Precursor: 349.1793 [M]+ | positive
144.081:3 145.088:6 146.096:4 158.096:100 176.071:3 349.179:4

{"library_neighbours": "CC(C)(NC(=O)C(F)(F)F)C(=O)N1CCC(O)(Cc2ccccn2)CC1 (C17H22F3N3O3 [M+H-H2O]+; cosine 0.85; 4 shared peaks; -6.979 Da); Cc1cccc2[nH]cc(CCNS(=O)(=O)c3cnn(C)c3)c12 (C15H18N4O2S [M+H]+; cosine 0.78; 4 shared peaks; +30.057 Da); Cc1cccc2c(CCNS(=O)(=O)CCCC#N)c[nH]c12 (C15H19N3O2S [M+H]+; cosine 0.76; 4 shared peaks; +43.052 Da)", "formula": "C21H23N3O2", "fragments": "176.071 C10H10NO2+, 158.096 C11H12N+, 146.096 C10H12N+, 145.088 C10H11N+", "groups": "amide, secondary amine, benzene ring, indole", "smiles": "Cc1[nH]c2ccccc2c1CCNCc1ccc(C=CC(=O)NO)cc1", "name": "Panobinostat", "instrument": "Orbitrap ID-X", "collision_energy": "NCE 15%"}
